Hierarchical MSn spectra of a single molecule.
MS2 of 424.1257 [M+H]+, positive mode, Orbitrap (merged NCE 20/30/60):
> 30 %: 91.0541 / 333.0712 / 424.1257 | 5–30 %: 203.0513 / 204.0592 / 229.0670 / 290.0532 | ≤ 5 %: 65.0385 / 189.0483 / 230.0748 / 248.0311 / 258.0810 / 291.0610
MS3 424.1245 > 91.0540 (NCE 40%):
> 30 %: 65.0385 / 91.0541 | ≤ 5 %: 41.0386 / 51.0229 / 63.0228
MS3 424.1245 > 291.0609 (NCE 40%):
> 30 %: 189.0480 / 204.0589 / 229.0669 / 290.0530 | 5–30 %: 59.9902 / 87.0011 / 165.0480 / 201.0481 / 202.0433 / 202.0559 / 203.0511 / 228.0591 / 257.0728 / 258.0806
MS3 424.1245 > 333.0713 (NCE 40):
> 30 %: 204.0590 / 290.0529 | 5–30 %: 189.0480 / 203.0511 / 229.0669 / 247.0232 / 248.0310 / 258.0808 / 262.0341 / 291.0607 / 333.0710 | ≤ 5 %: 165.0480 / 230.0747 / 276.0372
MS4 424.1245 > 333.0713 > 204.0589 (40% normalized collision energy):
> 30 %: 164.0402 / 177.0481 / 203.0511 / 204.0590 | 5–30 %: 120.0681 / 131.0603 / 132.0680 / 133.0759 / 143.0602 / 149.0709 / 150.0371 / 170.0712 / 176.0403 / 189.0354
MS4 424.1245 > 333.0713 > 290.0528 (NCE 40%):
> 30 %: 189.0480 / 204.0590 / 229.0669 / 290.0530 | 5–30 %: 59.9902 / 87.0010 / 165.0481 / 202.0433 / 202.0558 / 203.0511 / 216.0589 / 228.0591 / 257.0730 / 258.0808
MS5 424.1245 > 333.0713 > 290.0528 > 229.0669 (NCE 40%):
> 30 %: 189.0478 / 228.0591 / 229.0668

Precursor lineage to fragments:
C21H22N5OS2+ -(C14H15N5OS2)-> C7H7+
C21H22N5OS2+ -(C7H7)-> C14H15N5OS2+ -(C4H5N2OS)-> C10H10N3S+
C21H22N5OS2+ -(C7H7)-> C14H15N5OS2+ -(C2H3O)-> C12H12N5S2+ -(HN2S)-> C12H11N3S+
Give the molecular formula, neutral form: C21H21N5OS2. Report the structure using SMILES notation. CC(=O)CSc1nnc(-c2sc3nc(C)cc(C)c3c2N)n1Cc1ccccc1. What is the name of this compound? 1-{[5-(3-amino-4,6-dimethylthieno[2,3-b]pyridin-2-yl)-4-benzyl-4H-1,2,4-triazol-3-yl]sulfanyl}acetone.
